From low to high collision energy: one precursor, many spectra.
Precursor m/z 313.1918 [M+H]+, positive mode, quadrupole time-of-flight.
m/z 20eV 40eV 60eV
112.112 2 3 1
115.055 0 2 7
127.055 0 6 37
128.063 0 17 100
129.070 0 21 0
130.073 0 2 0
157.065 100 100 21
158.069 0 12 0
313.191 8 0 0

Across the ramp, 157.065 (C11H9O+) is the base peak at the low end and 128.063 (C10H8+) at the high end.
{"formula": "C19H24N2O2", "smiles": "CC1CCN(CC(=O)NC(c2ccccc2)c2ccco2)CC1"}
